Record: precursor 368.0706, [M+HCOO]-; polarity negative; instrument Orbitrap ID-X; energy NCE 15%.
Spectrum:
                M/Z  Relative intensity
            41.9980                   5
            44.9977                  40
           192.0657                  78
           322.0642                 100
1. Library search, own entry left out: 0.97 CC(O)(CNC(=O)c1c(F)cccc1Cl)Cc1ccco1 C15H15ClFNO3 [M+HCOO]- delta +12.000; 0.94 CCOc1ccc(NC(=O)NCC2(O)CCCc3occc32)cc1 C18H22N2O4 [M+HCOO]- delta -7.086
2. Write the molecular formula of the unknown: C16H15ClFNO3
3. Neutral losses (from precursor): CH2O2 (formic acid from the adduct) to 322.0642
4. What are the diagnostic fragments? 41.9980 = cyanate
5. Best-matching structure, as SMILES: O=C(NCC1(O)CCCc2occc21)c1c(F)cccc1Cl
